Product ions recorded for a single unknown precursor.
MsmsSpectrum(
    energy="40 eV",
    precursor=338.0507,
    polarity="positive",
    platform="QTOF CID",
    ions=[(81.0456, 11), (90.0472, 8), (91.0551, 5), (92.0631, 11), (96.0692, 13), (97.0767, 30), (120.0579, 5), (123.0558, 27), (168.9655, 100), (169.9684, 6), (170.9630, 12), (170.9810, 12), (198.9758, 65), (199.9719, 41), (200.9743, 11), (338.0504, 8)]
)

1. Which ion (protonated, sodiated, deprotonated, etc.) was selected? [M+H]+
2. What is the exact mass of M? 337.0426
3. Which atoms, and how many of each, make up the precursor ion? C14H17BrN3O2+
4. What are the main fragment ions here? 199.9719 C7H7BrNO+; 198.9758 C8H8BrO+; 170.9810 C7H8Br+; 168.9655 C7H6Br+; 123.0558 C6H7N2O+; 97.0767 C5H9N2+; 96.0692 C5H8N2+; 81.0456 C4H5N2+
5. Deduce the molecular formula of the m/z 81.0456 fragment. C4H5N2+
6. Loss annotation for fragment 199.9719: C7H10N2O
7. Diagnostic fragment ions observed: 91.0551 = benzyl/tropylium
8. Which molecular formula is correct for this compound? C14H16BrN3O2
9. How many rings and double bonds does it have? 8
10. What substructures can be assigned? amide; methoxy; benzene ring; pyrazole; aryl bromide
11. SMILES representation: COc1ccc(Br)cc1CNC(=O)c1cc(C)nn1C
